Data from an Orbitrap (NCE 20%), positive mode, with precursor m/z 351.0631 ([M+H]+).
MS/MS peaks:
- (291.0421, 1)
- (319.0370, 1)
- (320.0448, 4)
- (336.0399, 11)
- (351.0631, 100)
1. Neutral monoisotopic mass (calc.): 350.0557
2. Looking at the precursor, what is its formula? C17H16ClO6+
3. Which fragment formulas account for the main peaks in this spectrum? 336.0399 C16H13ClO6+; 320.0448 C16H13ClO5+
4. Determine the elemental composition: C17H15ClO6
5. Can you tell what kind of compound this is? Benzofurans
6. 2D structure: COC1=CC(=O)C=C(C)C12Oc1c(Cl)c(OC)cc(OC)c1C2=O
7. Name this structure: Dehydrogriseofulvin
8. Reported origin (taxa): Penicillium concentricum
